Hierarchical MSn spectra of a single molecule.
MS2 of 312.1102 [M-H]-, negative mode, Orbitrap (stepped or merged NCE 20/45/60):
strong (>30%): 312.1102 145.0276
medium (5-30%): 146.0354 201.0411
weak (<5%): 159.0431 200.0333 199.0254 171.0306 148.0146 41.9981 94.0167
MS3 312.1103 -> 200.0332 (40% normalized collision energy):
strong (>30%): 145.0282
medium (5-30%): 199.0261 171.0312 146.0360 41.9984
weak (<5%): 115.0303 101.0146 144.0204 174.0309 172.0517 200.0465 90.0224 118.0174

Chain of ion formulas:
C15H14N5O3- -(C6H10NO)-> C9H4N4O2-
Q: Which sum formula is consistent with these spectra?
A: C15H15N5O3
Q: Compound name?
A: 1-cyclopropyl-4-{4-oxo-3H,4H-pyrido[3,4-d]pyrimidine-6-carbonyl}piperazin-2-one
Q: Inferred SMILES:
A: O=C(c1cc2c(=O)nc[nH]c2cn1)N1CCN(C2CC2)C(=O)C1
